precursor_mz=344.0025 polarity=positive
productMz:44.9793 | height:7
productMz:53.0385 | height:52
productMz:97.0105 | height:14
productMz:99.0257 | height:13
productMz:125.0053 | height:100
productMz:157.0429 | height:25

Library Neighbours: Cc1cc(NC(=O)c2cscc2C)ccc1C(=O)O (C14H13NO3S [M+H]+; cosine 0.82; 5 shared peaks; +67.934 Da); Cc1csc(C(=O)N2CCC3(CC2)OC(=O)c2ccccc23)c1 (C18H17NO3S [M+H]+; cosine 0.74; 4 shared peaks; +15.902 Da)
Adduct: [M+H]+
Neutral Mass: 342.9949
Formula: C13H11Cl2N3O2S
Precursor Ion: C13H12Cl2N3O2S+
Rdbe: 9
Groups: amide, urea, benzene ring, thiophene, aryl chloride
Name: N-(3,4-dichlorophenyl)-2-[(3-methylthien-2-yl)carbonyl]hydrazinecarboxamide
Smiles: Cc1ccsc1C(=O)NNC(=O)Nc1ccc(Cl)c(Cl)c1
Instrument: Orbitrap ID-X, MSn scans merged into one pseudo-MS2
Collision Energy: NCE 20/30/40/60 merged
